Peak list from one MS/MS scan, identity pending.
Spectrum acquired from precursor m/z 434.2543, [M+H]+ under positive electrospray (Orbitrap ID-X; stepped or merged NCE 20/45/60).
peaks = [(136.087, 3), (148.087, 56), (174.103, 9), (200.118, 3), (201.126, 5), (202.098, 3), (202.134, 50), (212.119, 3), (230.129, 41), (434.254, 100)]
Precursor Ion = C25H32N5O2+
Fragments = 230.129 C13H16N3O+; 202.134 C12H16N3+; 201.126 C12H15N3+; 174.103 C10H12N3+; 148.087 C8H10N3+
Formula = C25H31N5O2
Groups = amide; ketone; aniline nitrogen; benzene ring; piperidine; piperazine
Smiles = CC(=O)c1ccc(N2CCN(C(=O)C3CCN(c4cc5c(nn4)CCC5)CC3)CC2)cc1
